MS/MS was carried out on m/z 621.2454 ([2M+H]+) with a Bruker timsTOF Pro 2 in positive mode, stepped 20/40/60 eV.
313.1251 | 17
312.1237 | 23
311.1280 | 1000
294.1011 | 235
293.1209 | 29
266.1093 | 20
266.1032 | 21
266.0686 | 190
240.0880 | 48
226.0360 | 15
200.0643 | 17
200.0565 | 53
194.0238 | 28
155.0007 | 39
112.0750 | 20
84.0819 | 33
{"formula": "C14H19ClN4O2", "smiles": "CC1NC(=O)CCC1Nc1ncc(C(=O)N(C)C)cc1Cl"}
